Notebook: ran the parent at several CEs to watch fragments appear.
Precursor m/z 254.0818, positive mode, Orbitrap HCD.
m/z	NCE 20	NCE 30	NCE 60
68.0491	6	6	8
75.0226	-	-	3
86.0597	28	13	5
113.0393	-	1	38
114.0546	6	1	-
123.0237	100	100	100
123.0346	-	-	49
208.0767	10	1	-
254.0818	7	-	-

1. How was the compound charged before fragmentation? [M+H]+
2. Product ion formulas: 208.0767 C11H11FNO2+, 123.0237 C7H4FO+, 86.0597 C4H8NO+
3. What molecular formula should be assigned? C12H12FNO4
4. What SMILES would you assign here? O=C(O)C1CC(O)CN1C(=O)c1ccc(F)cc1
